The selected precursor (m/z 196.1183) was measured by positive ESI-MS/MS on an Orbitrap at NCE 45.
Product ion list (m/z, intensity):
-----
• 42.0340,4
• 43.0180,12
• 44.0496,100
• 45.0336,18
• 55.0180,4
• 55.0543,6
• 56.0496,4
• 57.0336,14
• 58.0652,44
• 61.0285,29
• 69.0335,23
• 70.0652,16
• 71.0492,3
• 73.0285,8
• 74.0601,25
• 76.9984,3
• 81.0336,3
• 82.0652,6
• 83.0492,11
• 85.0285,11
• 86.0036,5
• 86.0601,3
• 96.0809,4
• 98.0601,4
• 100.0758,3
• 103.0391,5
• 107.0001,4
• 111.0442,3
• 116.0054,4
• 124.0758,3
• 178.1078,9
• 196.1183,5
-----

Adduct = [M+H]+
Formula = C7H17NO5
Groups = alcohol, secondary amine
Smiles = N(C)CC(O)C(O)C(O)C(O)CO
Name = meglumine
